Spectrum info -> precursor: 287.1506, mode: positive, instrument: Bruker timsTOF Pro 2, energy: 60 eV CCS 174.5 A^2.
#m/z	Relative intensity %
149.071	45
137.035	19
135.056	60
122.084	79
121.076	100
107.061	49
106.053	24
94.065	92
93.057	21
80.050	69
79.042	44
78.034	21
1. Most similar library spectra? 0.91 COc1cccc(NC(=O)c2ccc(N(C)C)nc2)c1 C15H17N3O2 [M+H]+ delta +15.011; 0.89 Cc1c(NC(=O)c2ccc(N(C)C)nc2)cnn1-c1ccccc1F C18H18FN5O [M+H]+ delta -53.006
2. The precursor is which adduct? [M+H]+
3. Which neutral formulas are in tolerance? C15H18N4O2 (+1.2 ppm), C12H19FN4O3 (-2.8 ppm), C8H15FN10O (+6.6 ppm), C8H23N4O5P (+9.5 ppm); 24 CHNOPSFCl formulas within 10 ppm
4. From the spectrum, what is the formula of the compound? C15H18N4O2
5. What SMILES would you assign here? CCOc1ncccc1NC(=O)c1ccc(N(C)C)nc1
6. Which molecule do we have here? 6-(dimethylamino)-N-(2-ethoxypyridin-3-yl)pyridine-3-carboxamide
